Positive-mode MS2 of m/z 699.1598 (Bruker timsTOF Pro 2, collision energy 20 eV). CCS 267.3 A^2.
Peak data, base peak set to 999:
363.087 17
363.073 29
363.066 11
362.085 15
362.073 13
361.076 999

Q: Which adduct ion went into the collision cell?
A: [2M+Na]+
Q: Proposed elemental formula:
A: C16H19ClN2O2S
Q: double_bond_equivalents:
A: 8
